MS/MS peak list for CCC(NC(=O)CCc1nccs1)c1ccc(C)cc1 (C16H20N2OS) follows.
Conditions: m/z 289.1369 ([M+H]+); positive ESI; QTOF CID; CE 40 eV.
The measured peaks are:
[(77.0394, 2) C6H5+;(79.0549, 3) C6H7+;(103.0547, 2) C8H7+;(105.0704, 100) C8H9+;(112.0221, 6) C5H6NS+;(133.1017, 6) C10H13+;(140.0169, 11) C6H6NOS+]
